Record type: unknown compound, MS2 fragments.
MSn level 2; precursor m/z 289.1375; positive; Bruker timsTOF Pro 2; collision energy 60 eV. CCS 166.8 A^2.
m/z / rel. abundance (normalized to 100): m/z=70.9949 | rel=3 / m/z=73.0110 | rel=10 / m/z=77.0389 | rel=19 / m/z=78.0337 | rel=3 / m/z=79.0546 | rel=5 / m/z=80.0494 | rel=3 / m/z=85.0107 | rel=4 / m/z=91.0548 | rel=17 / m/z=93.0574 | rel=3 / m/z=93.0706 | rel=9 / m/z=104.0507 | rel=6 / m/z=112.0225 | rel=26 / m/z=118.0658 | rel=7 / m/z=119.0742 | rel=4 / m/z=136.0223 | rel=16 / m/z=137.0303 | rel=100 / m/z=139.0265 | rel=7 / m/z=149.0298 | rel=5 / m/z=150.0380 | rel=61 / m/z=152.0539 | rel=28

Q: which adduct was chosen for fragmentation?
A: [M+H]+
Q: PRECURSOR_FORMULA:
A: C16H21N2OS+
Q: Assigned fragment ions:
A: 152.0539 C8H10NS+; 150.0380 C8H8NS+; 137.0303 C7H7NS+; 136.0223 C7H6NS+; 112.0225 C5H6NS+; 93.0706 C7H9+; 91.0548 C7H7+; 77.0389 C6H5+
Q: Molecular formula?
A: C16H20N2OS
Q: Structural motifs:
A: amide, thiazole
Q: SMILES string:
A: Cc1cnc(C(NC(=O)C2CC3C=CC2C3)C2CC2)s1
